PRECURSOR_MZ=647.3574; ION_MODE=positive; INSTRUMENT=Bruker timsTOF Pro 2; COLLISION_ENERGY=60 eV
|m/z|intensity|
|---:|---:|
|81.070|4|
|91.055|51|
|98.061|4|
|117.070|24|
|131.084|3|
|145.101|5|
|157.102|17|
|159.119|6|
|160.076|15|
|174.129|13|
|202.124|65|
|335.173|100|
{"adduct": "[2M+Na]+", "formula": "C19H24N2O2", "fragments": "335.173 C19H24N2NaO2+; 202.124 C13H16NO+; 174.129 C12H16N+; 160.076 C10H10NO+; 159.119 C12H15+; 157.102 C12H13+; 117.070 C9H9+; 91.055 C7H7+", "rdbe": "9", "smiles": "CC(C)c1cc(C(=O)N2CCC(c3ccccc3)CC2C)no1"}
